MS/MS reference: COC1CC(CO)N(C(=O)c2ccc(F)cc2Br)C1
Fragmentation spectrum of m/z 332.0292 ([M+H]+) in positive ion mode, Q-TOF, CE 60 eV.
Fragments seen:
big peaks, 30-100%: 172.9401 [C6H3BrF+], 200.9389. mid-size peaks, 5-30%: 94.0223 [C6H3F+]. small peaks, 0-5%: 152.9336 [C6H2Br+].
CCS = 159.4
